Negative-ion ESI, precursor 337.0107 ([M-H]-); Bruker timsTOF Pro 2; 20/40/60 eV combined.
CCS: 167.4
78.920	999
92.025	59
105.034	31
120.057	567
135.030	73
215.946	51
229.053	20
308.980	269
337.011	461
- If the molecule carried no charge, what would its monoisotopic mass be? 338.0179
- Give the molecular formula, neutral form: C13H12BrFN4O
- Which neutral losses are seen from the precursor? C2H4 (ethylene) to 308.980
- Deduced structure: O=C(NC1(c2nnc[nH]2)CCC1)c1ccc(F)cc1Br
